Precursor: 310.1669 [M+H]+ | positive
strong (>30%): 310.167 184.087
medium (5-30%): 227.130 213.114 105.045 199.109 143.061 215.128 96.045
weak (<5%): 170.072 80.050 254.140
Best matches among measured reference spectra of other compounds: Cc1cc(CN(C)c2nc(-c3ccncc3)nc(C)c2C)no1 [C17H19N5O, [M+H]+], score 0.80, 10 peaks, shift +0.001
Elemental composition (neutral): C17H19N5O
Major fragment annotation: 227.130 C13H15N4+; 215.128 C12H15N4+; 213.114 C12H13N4+; 184.087 C11H10N3+; 105.045 C6H5N2+
Which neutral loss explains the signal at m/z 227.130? C4H5NO
Structural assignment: Cc1cc(CN(C)c2nc(-c3cccnc3)nc(C)c2C)no1
Which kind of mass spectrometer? Bruker timsTOF Pro 2
Which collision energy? 20/40/60 eV combined
Collision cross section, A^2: 174.9
